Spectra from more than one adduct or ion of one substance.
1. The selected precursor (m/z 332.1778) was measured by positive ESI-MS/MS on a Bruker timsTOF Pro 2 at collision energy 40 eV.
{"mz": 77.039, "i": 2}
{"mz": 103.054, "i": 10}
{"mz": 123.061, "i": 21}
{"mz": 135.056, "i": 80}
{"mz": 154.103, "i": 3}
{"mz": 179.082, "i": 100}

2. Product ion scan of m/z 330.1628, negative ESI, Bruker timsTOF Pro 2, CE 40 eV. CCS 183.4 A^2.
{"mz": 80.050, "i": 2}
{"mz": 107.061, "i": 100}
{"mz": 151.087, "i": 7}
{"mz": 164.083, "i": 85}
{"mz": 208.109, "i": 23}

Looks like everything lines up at 331.1705 from 332.1778 as [M+H]+, 331.1701 from 330.1628 as [M-H]- neutral.
Deduce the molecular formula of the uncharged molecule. C18H22FN3O2
Interpreted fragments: from the [M+H]+ precursor, 179.082 C9H11N2O2+, 154.103 C9H13FN+, 123.061 C8H8F+, 103.054 C8H7+
Name: rac-(5R,7S)-N-[2-(4-fluorophenyl)ethyl]-N,5,7-trimethyl-1H,4H,5H,7H-pyrano[3,4-c]pyrazole-3-carboxamide
Canonical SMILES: CC1Cc2c(C(=O)N(C)CCc3ccc(F)cc3)n[nH]c2C(C)O1
